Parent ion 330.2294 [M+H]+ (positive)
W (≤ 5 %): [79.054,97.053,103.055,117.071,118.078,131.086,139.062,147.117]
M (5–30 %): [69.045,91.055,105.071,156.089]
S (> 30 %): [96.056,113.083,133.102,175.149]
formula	C18H27N5O
precursor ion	C18H28N5O+
fragments	175.149 C13H19+, 133.102 C10H13+, 113.083 C4H9N4+, 96.056 C4H6N3+, 91.055 C7H7+
smiles	c1cc(C(C)C)ccc1C(NC(=O)NCc1ncn(C)n1)C(C)C
instrument	Bruker timsTOF Pro 2
collision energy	stepped 20/40/60 eV
ccs	185.7
